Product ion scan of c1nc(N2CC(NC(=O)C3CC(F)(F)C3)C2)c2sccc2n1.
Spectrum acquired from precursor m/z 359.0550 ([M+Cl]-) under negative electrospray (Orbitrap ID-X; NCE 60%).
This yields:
41.998:42[CNO-] 120.045:61[C7H6NO-] 150.012:100
